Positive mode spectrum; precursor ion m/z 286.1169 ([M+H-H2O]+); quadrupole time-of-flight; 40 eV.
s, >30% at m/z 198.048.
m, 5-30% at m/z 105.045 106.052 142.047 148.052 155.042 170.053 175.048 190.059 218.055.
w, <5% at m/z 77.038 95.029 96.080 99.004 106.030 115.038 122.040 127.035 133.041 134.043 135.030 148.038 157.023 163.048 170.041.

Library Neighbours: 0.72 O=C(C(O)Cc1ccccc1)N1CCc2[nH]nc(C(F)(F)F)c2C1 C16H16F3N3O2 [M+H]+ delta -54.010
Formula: C13H16F3N3O2
Fragments: 218.055 C8H7F3N3O+; 198.048 C8H6F2N3O+; 190.059 C7H7F3N3+; 175.048 C7H6F3N2+; 163.048 C6H6F3N2+; 148.052 C7H6N3O+; 106.052 C6H6N2+; 106.030 C6H4NO+
Smiles: CC(O)(C(=O)N1CCc2[nH]nc(C(F)(F)F)c2C1)C1CC1
